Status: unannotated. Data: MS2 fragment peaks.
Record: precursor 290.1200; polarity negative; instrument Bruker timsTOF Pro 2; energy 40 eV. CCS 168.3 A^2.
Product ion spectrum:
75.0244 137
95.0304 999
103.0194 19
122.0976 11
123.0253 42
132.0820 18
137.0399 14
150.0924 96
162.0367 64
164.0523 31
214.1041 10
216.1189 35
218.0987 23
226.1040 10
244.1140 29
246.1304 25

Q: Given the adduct [M-H]-, what is the neutral mass? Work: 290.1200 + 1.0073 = 291.1273 Da.
Of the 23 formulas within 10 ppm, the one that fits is C16H18FNO3 (+0.7 ppm, RDBE 8).
Annotated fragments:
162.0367 C9H5FNO-, loss of C7H12O2
150.0924 C9H12NO-, loss of C7H5FO2
123.0253 C7H4FO-, loss of C9H13NO2
95.0304 C6H4F-, loss of C10H13NO3
75.0244 C6H3-, loss of C10H14FNO3
Assigned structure O=C(O)C1CC2CCCCC2N1C(=O)c1cccc(F)c1; molecular formula C16H18FNO3.
